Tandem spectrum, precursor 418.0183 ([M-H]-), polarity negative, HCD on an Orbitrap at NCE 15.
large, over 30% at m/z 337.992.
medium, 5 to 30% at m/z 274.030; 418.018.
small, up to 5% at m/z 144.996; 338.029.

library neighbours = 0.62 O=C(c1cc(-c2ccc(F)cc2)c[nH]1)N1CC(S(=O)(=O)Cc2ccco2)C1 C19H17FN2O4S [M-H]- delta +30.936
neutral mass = 419.0264
candidate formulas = C9H21Cl2FN3O6PS (+1.4 ppm), C16H18ClNO6S2 (-2.0 ppm), C10H14ClF4NO10 (+3.2 ppm), C19H10N5O3PS (+3.3 ppm), C15H13ClF6NO2P (-5.0 ppm); 136 CHNOPSFCl formulas within 5 ppm
formula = C16H18ClNO6S2
fragments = 337.992 C11H13ClNO5S2-, 274.030 C11H13ClNO3S-
smiles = COc1ccc(S(=O)(=O)N2CCC(S(=O)(=O)Cc3ccco3)C2)cc1Cl
